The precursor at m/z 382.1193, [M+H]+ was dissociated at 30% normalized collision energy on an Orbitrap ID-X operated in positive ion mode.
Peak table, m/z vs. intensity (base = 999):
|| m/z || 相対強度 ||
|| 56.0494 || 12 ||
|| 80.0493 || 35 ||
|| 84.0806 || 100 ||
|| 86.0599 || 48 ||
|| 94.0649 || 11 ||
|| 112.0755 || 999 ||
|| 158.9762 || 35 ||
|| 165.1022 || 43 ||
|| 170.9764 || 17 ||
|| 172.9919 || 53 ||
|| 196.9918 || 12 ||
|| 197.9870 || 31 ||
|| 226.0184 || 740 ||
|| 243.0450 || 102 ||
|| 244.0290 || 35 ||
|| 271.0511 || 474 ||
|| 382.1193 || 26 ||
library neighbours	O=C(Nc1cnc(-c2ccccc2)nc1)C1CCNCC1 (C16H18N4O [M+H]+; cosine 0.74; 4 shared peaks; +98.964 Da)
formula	C17H21Cl2N5O
diagnostic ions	84.0806 = tetrahydropyridinium (piperidine type)
smiles	O=C(NCc1cn(CCc2cc(Cl)ccc2Cl)nn1)C1CCNCC1
name	N-({1-[2-(2,5-dichlorophenyl)ethyl]-1H-1,2,3-triazol-4-yl}methyl)piperidine-4-carboxamide
